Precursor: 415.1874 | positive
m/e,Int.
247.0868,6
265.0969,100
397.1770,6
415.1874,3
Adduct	[M+H]+
Candidate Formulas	C23H22N6O2 (-0.7 ppm), C15H26N8O4S (+0.8 ppm), C15H24ClFN10O (-1.4 ppm), C20H31O7P (-1.5 ppm), C21H27N4O3P (-4.7 ppm); 67 CHNOPSFCl formulas within 5 ppm
Formula	C23H22N6O2
Precursor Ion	C23H23N6O2+
Fragments	397.1770 C23H21N6O+; 247.0868 C16H11N2O+
Neutral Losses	H2O (water) to 397.1770
Smiles	CN(C)C(=O)Cn1ccc(NC(=O)c2cc(-c3ccccc3)n(-c3ccccc3)n2)n1
Instrument	Orbitrap ID-X
Collision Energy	30% (normalized)
